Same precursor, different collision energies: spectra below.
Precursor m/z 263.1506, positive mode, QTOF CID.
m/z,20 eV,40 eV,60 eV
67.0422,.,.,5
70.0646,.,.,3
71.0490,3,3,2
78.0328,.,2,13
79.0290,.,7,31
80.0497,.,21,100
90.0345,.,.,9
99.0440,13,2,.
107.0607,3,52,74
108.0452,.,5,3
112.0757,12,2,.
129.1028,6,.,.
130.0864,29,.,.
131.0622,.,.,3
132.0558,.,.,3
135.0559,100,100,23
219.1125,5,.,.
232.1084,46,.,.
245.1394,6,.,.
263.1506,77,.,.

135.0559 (C7H7N2O+) rules the low-energy spectrum, and 80.0497 (C5H6N+) rules the high-energy one.
{"adduct": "[M+H]+", "formula": "C13H18N4O2", "smiles": "CCc1ncncc1C(=O)NC1CCC(=O)N(C)C1"}
